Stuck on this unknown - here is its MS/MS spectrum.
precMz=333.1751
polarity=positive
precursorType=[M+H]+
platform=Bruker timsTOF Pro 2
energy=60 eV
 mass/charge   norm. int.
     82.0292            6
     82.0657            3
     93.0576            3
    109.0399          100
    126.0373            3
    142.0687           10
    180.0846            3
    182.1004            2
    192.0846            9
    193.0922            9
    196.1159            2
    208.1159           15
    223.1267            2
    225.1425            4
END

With [M+H]+ as the ion type, we get M = 333.1751 - 1.0073 = 332.1678.
Neutral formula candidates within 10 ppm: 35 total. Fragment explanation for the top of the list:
C14H25FN4O2S -1.2 ppm, 100%
C17H24N4OS +2.2 ppm, 100%
C15H29N2O2PS -2.7 ppm, 100%
C14H28N4OS2 -7.9 ppm, 95%
Tie-break: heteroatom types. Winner C17H24N4OS (+2.2 ppm, RDBE 8); runner-up C14H25FN4O2S needs more element kinds.
Annotated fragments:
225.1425 C12H21N2S+, loss of C5H4N2O
208.1159 C12H18NS+, loss of C5H7N3O
193.0922 C11H15NS+, loss of C6H10N3O
192.0846 C11H14NS+, loss of C6H11N3O
142.0687 C7H12NS+, loss of C10H13N3O
109.0399 C5H5N2O+, loss of C12H20N2S
93.0576 C6H7N+, loss of C11H18N3OS
82.0657 C5H8N+, loss of C12H17N3OS
82.0292 C4H4NO+, loss of C13H21N3S
It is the C17H24N4OS compound drawn as Cc1[nH]ncc1C(=O)N1CCC(c2nc(C(C)(C)C)cs2)CC1.
